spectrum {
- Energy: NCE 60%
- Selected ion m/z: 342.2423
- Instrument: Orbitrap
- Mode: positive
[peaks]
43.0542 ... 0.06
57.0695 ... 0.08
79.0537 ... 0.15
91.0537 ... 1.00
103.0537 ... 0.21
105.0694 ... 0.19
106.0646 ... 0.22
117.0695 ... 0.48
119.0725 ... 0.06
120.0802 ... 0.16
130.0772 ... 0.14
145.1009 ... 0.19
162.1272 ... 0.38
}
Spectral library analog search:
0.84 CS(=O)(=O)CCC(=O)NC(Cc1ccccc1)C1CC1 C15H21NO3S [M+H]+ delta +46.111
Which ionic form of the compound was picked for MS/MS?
[M+H]+
Formula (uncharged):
C22H31NO2
Assign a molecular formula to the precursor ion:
C22H32NO2+
Interpreted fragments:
162.1272 C11H16N+, 117.0695 C9H9+, 91.0537 C7H7+
Which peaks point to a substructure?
91.0537 = benzyl/tropylium; 57.0695 = butyl cation
Which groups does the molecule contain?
alcohol, secondary amine, benzene ring
Identify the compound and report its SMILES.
CCCC(NC(CCC)C(O)c1ccccc1)C(O)c1ccccc1
